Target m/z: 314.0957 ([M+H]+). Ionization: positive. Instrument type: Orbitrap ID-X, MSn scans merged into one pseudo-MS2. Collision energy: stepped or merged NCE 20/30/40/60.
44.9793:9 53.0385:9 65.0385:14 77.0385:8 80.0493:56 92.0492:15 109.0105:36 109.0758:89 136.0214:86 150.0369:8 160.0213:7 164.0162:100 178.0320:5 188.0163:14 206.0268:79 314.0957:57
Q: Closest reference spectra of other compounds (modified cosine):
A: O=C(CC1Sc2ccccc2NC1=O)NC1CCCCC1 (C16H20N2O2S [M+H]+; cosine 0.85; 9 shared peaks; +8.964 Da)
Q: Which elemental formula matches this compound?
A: C16H15N3O2S
Q: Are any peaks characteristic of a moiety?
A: 77.0385 = phenyl
Q: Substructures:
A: amide; lactam; thioether; benzene ring; pyridine
Q: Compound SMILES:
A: O=C(CC1Sc2ccccc2NC1=O)NCc1cccnc1
